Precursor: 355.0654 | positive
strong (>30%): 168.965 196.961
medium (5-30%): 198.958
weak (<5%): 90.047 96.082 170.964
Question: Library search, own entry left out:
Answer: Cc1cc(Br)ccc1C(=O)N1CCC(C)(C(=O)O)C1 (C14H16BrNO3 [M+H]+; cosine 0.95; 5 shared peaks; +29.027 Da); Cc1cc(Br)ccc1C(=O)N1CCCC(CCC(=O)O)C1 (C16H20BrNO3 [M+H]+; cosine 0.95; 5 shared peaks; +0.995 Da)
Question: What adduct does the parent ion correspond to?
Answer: [M+H]+
Question: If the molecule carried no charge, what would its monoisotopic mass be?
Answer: 354.0579
Question: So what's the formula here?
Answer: C15H19BrN2O3
Question: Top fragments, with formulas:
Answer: 196.961 C8H6BrO+, 168.965 C7H6Br+, 96.082 C6H10N+
Question: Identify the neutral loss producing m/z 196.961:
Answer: C7H14N2O2
Question: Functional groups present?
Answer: amide, alcohol, benzene ring, piperidine, aryl bromide
Question: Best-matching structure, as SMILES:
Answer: C1CN(C(=O)c2cccc(Br)c2C)CC(O)(CC(N)=O)C1
Question: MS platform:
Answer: Bruker timsTOF Pro 2
Question: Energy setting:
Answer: 40 eV
Question: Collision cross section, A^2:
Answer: 170.0
